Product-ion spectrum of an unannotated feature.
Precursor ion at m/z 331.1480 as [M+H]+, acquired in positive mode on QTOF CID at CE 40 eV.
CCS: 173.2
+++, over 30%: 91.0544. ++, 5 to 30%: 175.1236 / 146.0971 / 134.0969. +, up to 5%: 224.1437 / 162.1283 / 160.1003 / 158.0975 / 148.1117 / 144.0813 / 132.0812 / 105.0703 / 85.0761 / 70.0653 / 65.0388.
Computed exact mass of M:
330.1402
Assign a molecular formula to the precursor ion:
C18H23N2O2S+
Give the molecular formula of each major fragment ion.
146.0971 C10H12N+, 134.0969 C9H12N+, 91.0544 C7H7+
What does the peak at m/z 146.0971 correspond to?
C10H12N+
What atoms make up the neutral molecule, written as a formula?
C18H22N2O2S
Rings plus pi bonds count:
9
Please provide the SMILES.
CN1CCN(S(=O)(=O)Cc2ccccc2)C(c2ccccc2)C1
